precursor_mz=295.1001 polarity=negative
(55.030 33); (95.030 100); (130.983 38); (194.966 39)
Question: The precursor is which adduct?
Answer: [M-H]-
Question: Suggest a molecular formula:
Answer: C16H13FN4O
Question: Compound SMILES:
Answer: c1nc(-c2cccc(NC(=O)c3ccc(F)cc3)c2)nn1C
Question: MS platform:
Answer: Orbitrap ID-X
Question: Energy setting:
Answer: 45% (normalized)
